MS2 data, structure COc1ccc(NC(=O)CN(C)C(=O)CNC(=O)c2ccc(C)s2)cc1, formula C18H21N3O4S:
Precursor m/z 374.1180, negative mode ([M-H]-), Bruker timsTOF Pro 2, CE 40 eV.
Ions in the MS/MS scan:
(134.0246 100)
(178.0750 63)
(193.0984 38)
(153.0310 18)
(205.0585 10)
(107.0383 8)
(180.0137 8)
(136.0227 7)
(251.0496 7)
(97.0107 5)
(127.0512 5)
(190.0406 4)
Collision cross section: 194.1
